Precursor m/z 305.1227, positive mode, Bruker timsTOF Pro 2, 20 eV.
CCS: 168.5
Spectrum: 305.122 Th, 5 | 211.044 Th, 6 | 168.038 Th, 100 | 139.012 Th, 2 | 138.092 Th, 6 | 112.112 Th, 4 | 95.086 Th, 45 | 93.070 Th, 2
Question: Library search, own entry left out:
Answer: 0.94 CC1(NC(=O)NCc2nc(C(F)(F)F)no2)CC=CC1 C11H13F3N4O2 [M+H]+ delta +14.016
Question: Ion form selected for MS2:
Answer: [M+H]+
Question: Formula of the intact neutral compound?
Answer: C12H15F3N4O2
Question: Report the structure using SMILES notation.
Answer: O=C(NCc1nc(C(F)(F)F)no1)NC1CCC=CCC1
